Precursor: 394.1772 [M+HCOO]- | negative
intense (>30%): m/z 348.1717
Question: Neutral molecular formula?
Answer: C21H23N3O2
Question: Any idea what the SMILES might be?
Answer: CC1CCC(O)CN1C(=O)Nc1c(-c2ccccc2)[nH]c2ccccc12
Question: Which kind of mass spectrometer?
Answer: Orbitrap ID-X
Question: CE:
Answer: NCE 20
